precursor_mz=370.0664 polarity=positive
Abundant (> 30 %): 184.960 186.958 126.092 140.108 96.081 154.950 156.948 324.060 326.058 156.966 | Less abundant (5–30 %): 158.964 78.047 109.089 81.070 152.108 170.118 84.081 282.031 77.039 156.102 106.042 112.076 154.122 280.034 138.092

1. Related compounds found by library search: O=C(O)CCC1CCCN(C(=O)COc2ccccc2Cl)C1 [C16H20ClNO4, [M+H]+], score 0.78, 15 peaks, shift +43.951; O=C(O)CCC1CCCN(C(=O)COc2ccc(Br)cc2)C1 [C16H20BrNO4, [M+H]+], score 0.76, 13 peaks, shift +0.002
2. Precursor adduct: [M+H]+
3. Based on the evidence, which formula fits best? C16H20BrNO4
4. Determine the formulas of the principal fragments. 184.960 C7H6BrO+; 140.108 C8H14NO+; 126.092 C7H12NO+
5. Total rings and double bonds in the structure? 7
6. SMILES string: c1(OCC(=O)N2CCCC(CCC(=O)O)C2)cccc(Br)c1
7. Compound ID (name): 3-{1-[2-(3-bromophenoxy)acetyl]piperidin-3-yl}propanoic acid
8. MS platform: Bruker timsTOF Pro 2
9. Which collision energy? 40 eV
10. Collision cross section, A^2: 176.8
